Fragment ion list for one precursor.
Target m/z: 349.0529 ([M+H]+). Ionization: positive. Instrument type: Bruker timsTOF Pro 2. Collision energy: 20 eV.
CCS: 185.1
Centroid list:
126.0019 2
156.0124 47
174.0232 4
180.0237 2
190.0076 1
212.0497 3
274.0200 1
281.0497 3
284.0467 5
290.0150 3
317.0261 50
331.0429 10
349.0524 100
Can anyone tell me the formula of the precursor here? C15H14ClN4O2S+. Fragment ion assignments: 331.0429 C15H12ClN4OS+, 317.0261 C14H10ClN4OS+, 284.0467 C14H10N3O2S+, 281.0497 C14H9N4OS+, 156.0124 C6H6NO2S+. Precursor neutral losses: H2O (water) to 331.0429; CH4O (methanol) to 317.0261. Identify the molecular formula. C15H13ClN4O2S. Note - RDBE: 11. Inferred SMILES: COCc1nc(C(=O)Nc2cnn(-c3ccccc3Cl)c2)cs1. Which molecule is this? N-[1-(2-chlorophenyl)-1H-pyrazol-4-yl]-2-(methoxymethyl)-1,3-thiazole-4-carboxamide.
